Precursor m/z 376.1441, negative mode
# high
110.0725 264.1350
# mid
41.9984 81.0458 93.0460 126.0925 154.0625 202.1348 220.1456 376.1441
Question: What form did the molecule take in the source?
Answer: [M+Cl]-
Question: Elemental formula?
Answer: C19H23N3O3
Question: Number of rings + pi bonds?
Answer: 10
Question: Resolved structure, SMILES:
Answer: O=C(NCCNC(=O)N1CCCC1Cc1ccccc1)c1ccco1
Question: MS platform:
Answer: Orbitrap ID-X, MSn scans merged into one pseudo-MS2
Question: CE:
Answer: NCE 15/20/40/60 merged
